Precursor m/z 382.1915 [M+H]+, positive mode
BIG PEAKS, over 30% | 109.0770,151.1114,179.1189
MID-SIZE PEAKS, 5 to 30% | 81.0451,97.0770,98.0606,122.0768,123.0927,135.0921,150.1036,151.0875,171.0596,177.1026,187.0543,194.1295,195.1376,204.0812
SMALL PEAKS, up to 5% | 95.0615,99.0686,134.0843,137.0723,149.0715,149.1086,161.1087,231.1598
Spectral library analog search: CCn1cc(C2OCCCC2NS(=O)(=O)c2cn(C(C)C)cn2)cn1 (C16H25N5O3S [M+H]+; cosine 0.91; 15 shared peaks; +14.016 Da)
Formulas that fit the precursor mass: C17H27N5O3S (+2.0 ppm), C14H25F2N5O5 (+4.8 ppm), C16H31NO7S (+5.5 ppm); 60 CHNOPSFCl formulas within 10 ppm
Neutral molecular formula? C17H27N5O3S
Assigned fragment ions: 179.1189 C10H15N2O+, 151.0875 C8H11N2O+, 109.0770 C6H9N2+
Canonical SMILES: c1c(C2OCCCC2NS(=O)(=O)c2cn(CC(C)C)cn2)cnn1CC
Instrument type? Bruker timsTOF Pro 2
CE: 40 eV
Collision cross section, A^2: 192.8
